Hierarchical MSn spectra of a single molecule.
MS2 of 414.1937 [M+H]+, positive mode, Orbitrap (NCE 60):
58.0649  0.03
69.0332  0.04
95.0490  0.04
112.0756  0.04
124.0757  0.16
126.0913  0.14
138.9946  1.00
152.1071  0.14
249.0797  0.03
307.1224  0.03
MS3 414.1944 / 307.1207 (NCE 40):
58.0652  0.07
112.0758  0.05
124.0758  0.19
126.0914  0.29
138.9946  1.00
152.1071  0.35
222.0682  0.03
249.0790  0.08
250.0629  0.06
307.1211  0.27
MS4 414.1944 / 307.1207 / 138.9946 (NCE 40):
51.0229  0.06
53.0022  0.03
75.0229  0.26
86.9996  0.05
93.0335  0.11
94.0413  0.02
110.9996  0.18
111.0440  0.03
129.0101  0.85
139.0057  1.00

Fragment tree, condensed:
C23H29ClN3O2+, minus C7H9N gives C16H20ClN2O2+, minus C9H16N2O gives C7H4ClO+
1. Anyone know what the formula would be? C23H28ClN3O2
2. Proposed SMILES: CN(CCCNC(=O)C1CCCN(C(=O)c2cccc(Cl)c2)C1)c1ccccc1
3. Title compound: 1-(3-chlorobenzoyl)-N-{3-[methyl(phenyl)amino]propyl}piperidine-3-carboxamide
